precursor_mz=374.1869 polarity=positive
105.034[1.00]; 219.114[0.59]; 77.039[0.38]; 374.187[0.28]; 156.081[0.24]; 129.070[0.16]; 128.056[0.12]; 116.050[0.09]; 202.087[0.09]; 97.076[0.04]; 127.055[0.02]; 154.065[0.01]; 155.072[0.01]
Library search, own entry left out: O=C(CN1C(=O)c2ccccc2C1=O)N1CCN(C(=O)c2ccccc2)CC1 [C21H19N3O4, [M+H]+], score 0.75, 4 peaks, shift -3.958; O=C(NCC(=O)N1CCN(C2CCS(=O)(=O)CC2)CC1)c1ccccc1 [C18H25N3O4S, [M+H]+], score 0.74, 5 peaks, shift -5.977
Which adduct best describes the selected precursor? [M+H]+
Give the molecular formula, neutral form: C23H23N3O2
Indicative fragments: 105.034 = benzoyl, 77.039 = phenyl
Which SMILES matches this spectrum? N#Cc1ccc(C2(NC(=O)C3CCN(C(=O)c4ccccc4)C3)CCC2)cc1
Which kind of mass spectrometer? Bruker timsTOF Pro 2
Which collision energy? stepped 20/40/60 eV
CCS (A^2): 188.3
